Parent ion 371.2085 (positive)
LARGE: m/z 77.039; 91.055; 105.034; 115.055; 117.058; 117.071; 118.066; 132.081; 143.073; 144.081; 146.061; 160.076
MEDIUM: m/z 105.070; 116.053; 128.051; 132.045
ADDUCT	[M+H]+
FORMULA	C20H26N4O3
RDBE	10
SMILES	O=C(NC1CC(Cn2cccn2)CC1O)c1ccccc1N1CCOCC1
INSTRUMENT	Bruker timsTOF Pro 2
COLLISION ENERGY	60 eV
CCS	190.1
